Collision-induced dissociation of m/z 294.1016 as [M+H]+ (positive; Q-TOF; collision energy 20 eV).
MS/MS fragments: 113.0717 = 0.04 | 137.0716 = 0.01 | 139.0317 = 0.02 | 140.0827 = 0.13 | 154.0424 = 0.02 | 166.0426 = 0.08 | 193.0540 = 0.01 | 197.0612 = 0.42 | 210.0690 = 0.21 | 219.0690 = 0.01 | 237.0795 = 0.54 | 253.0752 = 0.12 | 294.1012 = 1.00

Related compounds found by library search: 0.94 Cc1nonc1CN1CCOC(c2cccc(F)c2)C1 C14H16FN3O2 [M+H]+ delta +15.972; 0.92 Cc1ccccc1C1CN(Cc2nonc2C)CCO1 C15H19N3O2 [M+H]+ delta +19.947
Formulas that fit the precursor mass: C7H18F2N3O5P (-3.0 ppm), C11H19NO6S (+3.5 ppm), C14H16ClN3O2 (+4.2 ppm), C9H17Cl2N7 (+7.1 ppm); 37 CHNOPSFCl formulas within 10 ppm
What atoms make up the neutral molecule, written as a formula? C14H16ClN3O2
Annotated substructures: tertiary amine, benzene ring, morpholine, aryl chloride
Structure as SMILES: Cc1nonc1CN1CCOC(c2ccccc2Cl)C1
